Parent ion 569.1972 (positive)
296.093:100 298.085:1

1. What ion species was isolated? [2M+Na]+
2. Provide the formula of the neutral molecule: C12H19NO4S
3. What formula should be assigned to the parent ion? C24H38N2NaO8S2+
4. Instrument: Bruker timsTOF Pro 2
5. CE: 20 eV
6. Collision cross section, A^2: 237.2
